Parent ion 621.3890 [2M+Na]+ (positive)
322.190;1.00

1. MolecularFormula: C18H25N3O
2. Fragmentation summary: 322.190 C18H25N3NaO+
3. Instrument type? Bruker timsTOF Pro 2
4. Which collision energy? 40 eV
5. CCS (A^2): 241.9
